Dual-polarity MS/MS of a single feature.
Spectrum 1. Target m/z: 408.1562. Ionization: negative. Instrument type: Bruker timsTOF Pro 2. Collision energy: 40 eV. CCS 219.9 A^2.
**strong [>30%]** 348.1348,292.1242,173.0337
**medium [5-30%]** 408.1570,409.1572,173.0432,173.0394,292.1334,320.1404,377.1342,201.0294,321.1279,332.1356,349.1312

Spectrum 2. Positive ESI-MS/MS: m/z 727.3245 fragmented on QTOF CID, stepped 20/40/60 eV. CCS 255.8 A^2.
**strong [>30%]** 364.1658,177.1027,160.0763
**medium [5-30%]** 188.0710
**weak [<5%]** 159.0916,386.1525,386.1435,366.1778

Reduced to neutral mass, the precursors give 363.1580 from 408.1562 as [M+HCOO]-, 363.1586 from 727.3245 as [2M+H]+.
FORMULA: C21H21N3O3
FRAGMENTS: from the [2M+H]+ precursor, 364.1658 C21H22N3O3+, 188.0710 C11H10NO2+, 177.1027 C10H13N2O+, 160.0763 C10H10NO+, 159.0916 C10H11N2+
SMILES: COc1ccc2[nH]cc(CC(=O)Nc3ccccc3N3CCCC3=O)c2c1
